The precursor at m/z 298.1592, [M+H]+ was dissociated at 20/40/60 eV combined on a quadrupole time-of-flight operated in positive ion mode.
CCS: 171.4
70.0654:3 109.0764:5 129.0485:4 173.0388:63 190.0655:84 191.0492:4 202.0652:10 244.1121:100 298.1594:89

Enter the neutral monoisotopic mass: 297.1511. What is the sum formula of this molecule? C14H23N3O2S. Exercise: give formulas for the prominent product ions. 244.1121 C10H18N3O2S+, 202.0652 C7H12N3O2S+, 109.0764 C6H9N2+. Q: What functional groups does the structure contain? sulfonamide, imidazole. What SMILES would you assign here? CC(C)c1nc(S(=O)(=O)N(CC2CC2)CC2CC2)c[nH]1. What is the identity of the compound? N,N-bis(cyclopropylmethyl)-2-(propan-2-yl)-1H-imidazole-4-sulfonamide.
